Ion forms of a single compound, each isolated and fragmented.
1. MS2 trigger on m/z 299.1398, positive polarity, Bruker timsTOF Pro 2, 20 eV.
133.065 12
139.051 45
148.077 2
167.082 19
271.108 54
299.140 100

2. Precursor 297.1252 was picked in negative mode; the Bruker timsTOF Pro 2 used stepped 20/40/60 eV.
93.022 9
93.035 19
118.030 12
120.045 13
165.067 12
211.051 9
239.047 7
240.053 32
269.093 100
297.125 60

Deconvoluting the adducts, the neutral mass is 298.1325 from 299.1398 as [M+H]+; 298.1325 from 297.1252 as [M-H]-.
1. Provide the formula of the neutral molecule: C17H18N2O3
2. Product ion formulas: from the [M-H]- precursor, 269.093 C15H13N2O3-; 240.053 C13H8N2O3-; 165.067 C8H9N2O2-; 120.045 C7H6NO-; 93.035 C6H5O-
3. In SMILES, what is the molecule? CCOc1ccc(C(=O)NC2CCOc3ccccc32)cn1
